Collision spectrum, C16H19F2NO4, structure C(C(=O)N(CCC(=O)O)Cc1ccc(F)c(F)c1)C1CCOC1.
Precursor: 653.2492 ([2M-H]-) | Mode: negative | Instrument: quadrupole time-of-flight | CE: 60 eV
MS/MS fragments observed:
254.100 999 C13H14F2NO2-
214.068 439 C10H10F2NO2-
224.089 174 C12H12F2NO-
236.089 51 C13H12F2NO-
168.026 48
140.032 44 C7H4F2N-
Collision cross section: 252.3
